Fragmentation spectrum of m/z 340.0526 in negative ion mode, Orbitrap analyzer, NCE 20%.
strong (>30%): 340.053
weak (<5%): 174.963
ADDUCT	[M-H]-
NEUTRAL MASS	341.0601
FORMULA	C14H16ClN3O3S
SMILES	Clc1cccc(S(=O)(=O)Nc2cnn(C3CCOCC3)c2)c1
